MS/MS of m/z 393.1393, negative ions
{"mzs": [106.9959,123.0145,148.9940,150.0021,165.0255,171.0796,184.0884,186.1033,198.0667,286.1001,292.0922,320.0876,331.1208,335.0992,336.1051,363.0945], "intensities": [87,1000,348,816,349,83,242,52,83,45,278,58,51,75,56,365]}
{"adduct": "[M-H]-", "candidate_formulas": "C21H22N4O2S (+0.6 ppm), C16H17F3N8O (-3.0 ppm), C9H19F5N10S (+7.8 ppm), C18H18N8O3 (-9.2 ppm); 143 CHNOPSFCl formulas within 10 ppm", "formula": "C21H22N4O2S", "fragments": "363.0945 C19H15N4O2S-; 335.0992 C18H15N4OS-; 292.0922 C17H14N3S-; 198.0667 C11H8N3O-; 184.0884 C11H10N3-", "rdbe": "13", "groups": "amide; thioether; benzene ring; pyrazole", "smiles": "n1c(-c2ccccc2C)cc(NC(=O)c2ccc(NC(C)=O)c(SC)c2)n1C", "instrument": "Bruker timsTOF Pro 2", "collision_energy": "60 eV", "ccs": "206.8"}
